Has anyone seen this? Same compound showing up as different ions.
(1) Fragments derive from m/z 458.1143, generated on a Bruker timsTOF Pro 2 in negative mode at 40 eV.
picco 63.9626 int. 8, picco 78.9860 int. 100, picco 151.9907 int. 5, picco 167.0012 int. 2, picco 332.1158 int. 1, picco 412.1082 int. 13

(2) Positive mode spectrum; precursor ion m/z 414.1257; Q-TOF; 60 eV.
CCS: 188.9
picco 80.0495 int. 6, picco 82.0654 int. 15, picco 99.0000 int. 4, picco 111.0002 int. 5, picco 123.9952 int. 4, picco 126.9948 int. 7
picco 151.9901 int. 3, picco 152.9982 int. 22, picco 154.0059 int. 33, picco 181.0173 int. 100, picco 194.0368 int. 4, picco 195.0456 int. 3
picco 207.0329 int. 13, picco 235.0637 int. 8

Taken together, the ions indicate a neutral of 413.1161 from 458.1143 as [M+HCOO]-; 413.1184 from 414.1257 as [M+H]+.
Formula	C18H24ClN3O4S
Fragments	from the [M+HCOO]- precursor, 412.1082 C18H23ClN3O4S-; 151.9907 C7H3ClNO-; 78.9860 CH3O2S-; 63.9626 O2S-
Smiles	CC(C)(CNC(=O)C1CCN(c2noc3ccc(Cl)cc23)CC1)S(C)(=O)=O
Name	1-(5-chloro-1,2-benzoxazol-3-yl)-N-(2-methanesulfonyl-2-methylpropyl)piperidine-4-carboxamide
